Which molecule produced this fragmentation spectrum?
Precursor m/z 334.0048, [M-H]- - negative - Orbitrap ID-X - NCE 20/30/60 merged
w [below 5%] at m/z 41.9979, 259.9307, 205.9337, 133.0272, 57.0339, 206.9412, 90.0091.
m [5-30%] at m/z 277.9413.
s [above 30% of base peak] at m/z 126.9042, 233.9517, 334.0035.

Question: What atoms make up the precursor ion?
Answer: C10H13IN3O2-
Question: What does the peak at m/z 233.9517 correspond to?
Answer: C5H5IN3-
Question: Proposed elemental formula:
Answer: C10H14IN3O2
Question: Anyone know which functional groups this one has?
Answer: carbamate, pyrazole
Question: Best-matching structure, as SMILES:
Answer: CC(C)(C)OC(=O)N1Cc2[nH]nc(I)c2C1
